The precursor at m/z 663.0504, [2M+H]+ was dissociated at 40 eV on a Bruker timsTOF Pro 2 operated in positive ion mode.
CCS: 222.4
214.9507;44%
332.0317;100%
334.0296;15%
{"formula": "C13H15BrFNO3", "fragments": "214.9507 C8H5BrFO+", "groups": "amide, alcohol, benzene ring, piperidine, aryl fluoride, aryl bromide", "smiles": "Fc1cc(Br)c(C)c(C(=O)N2CC(O)CC(O)C2)c1"}
